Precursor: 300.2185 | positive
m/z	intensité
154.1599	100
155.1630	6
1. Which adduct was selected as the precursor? [M+H]+
2. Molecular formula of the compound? C17H25N5
3. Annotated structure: CCC1CCC(N(C)Cc2nnnn2-c2ccccc2)CC1
4. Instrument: Bruker timsTOF Pro 2
5. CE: 20 eV
6. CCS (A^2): 223.9
